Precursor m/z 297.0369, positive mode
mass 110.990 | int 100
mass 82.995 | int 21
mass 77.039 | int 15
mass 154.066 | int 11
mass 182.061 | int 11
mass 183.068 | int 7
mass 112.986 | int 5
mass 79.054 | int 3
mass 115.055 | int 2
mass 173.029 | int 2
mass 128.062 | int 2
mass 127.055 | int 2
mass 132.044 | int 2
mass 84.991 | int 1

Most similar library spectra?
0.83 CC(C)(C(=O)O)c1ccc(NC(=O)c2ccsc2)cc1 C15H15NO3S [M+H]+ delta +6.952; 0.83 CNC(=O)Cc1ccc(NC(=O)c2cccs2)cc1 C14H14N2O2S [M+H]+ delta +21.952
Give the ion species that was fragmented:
[M+H]+
Chemical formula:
C12H12N2O3S2
Can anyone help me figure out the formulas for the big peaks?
110.990 C5H3OS+, 82.995 C4H3S+, 77.039 C6H5+
Notable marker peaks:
77.039 = phenyl
Annotation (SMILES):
Cc1ccc(NC(=O)c2ccsc2)cc1S(N)(=O)=O
Putative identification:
N-(4-methyl-3-sulfamoylphenyl)thiophene-3-carboxamide
Which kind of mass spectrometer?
Bruker timsTOF Pro 2
CE:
60 eV
CCS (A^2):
168.9
